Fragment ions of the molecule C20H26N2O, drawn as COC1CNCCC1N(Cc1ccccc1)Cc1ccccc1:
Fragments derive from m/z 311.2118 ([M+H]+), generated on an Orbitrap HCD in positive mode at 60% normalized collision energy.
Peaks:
DOMINANT: 84.0807 [C5H10N+], 85.0647 [C5H9O+], 91.0542 [C7H7+]
INTERMEDIATE: 55.0542 [C4H7+], 82.0651 [C5H8N+]
MINOR: 45.0335 [C2H5O+]
